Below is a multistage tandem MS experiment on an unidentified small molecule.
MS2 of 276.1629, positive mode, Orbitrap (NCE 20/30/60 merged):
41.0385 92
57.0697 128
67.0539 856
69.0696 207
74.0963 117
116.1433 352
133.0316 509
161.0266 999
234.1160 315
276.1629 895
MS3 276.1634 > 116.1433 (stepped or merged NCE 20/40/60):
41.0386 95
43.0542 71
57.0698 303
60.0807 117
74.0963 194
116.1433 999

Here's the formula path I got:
C13H26NO3S+ -(C6H8O3S)-> C7H18N+
Question: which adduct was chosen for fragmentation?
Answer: [M+H]+
Question: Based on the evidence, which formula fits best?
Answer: C13H25NO3S
Question: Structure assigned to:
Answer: N-(2-methylpropyl)-1,1-dioxo-N-(propan-2-yl)-1lambda6-thiane-4-carboxamide
Question: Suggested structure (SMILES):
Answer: O=C(C1CCS(=O)(=O)CC1)N(CC(C)C)C(C)C
